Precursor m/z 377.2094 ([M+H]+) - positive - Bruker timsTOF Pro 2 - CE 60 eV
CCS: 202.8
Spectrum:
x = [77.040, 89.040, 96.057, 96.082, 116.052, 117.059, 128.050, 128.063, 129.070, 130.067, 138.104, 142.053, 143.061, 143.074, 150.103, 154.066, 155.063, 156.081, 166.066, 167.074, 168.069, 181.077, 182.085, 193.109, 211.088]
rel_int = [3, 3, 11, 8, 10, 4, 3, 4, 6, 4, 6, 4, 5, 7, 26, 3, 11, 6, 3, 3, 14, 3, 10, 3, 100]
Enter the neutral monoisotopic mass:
376.2012
Looking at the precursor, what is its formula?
C21H25N6O+
For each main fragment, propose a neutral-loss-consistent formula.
211.088 C13H11N2O+, 182.085 C12H10N2+, 168.069 C11H8N2+, 155.063 C10H7N2+, 150.103 C8H12N3+, 143.061 C9H7N2+, 138.104 C7H12N3+, 96.057 C4H6N3+
What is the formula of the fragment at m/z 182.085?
C12H10N2+
What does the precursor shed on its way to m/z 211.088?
C8H14N4
Telltale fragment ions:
77.040 = phenyl
Molecular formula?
C21H24N6O
Index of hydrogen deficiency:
13
Predicted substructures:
amide, benzene ring, pyrazole
Annotated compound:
3-cyclopropyl-1-phenyl-N-({5H,6H,7H,8H,9H-[1,2,4]triazolo[4,3-a]azepin-3-yl}methyl)-1H-pyrazole-5-carboxamide
Structural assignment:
O=C(NCc1nnc2n1CCCCC2)c1cc(C2CC2)nn1-c1ccccc1
